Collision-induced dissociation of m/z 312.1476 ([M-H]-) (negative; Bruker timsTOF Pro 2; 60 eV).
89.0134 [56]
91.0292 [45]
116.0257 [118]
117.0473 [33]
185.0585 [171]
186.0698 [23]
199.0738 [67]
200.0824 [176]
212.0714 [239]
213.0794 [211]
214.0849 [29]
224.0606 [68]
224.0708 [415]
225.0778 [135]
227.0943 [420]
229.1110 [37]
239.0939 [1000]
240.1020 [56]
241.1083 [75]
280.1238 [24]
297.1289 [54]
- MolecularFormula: C16H19N5O2
- Interpreted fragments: 297.1289 C15H15N5O2-; 229.1110 C12H13N4O-; 213.0794 C11H9N4O-; 117.0473 C7H5N2-
- Top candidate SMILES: CCc1cc(=O)[nH]c(-c2ccc(N3CCN(C)C(=O)C3)nc2)n1
